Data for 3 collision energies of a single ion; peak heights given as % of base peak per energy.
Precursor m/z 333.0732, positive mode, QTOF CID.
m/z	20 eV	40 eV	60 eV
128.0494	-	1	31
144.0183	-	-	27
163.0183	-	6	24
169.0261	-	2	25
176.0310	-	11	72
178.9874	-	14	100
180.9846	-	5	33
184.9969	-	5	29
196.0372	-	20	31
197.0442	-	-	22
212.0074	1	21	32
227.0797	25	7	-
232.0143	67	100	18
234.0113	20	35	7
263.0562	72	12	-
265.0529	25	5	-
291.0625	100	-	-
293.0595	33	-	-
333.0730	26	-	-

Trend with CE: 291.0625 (C11H11ClF3N4+) dominant early, 178.9874 (C7H3ClF3+) dominant late.
1. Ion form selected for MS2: [M+H]+
2. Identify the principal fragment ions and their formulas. 291.0625 C11H11ClF3N4+; 178.9874 C7H3ClF3+
3. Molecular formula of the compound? C13H12ClF3N4O
4. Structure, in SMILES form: c1c(C(F)(F)F)ccc(Cl)c1-n1cc(CN(C)C(C)=O)nn1
5. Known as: N-({1-[2-chloro-5-(trifluoromethyl)phenyl]-1H-1,2,3-triazol-4-yl}methyl)-N-methylacetamide
